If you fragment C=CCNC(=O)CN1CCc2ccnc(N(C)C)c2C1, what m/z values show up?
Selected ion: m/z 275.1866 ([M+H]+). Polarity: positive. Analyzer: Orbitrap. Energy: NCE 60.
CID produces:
strong (>30%): 70.0648 120.0804 149.1071 161.1070 204.1134
medium (5-30%): 106.0648 133.0757 147.0914 148.0504 163.1227 190.1337 202.0976
